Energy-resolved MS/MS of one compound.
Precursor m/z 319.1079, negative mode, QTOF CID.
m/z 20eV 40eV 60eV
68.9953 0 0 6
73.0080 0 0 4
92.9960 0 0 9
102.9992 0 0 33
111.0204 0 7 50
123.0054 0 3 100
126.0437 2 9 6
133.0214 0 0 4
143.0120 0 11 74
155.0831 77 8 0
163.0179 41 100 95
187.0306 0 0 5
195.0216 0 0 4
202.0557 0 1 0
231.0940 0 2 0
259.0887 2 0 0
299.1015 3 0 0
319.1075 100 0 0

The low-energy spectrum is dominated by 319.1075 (C14H15F4N2O2-), the high-energy spectrum by 123.0054 (C7HF2-).
{"adduct": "[M-H]-", "formula": "C14H16F4N2O2", "smiles": "CCC(CC)(NC(=O)c1ccc(F)cc1C(F)(F)F)C(N)=O"}
